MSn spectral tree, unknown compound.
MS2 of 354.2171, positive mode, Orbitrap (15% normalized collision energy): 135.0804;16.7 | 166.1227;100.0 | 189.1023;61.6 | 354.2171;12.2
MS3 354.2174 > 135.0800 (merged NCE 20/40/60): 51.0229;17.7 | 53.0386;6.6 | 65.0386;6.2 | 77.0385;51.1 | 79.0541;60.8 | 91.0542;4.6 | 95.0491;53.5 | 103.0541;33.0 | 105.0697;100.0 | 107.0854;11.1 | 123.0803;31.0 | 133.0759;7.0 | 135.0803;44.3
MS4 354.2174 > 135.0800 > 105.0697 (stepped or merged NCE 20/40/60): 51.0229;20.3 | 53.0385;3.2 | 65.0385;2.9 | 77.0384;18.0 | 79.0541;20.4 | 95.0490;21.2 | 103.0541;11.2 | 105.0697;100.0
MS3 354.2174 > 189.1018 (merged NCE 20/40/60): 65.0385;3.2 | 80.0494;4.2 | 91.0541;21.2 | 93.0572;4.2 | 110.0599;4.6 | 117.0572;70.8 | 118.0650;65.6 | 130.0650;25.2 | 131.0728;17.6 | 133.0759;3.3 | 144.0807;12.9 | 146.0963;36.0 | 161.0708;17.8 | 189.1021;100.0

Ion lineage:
C21H28N3O2+ -(C12H17N3O)-> C9H11O+ -(CH2O)-> C8H9+
C21H28N3O2+ -(C10H15NO)-> C11H13N2O+
Adduct	[M+H]+
Formula	C21H27N3O2
Smiles	COc1ccc(C)cc1CN(C)C(=O)NCC1(c2ccccn2)CCC1
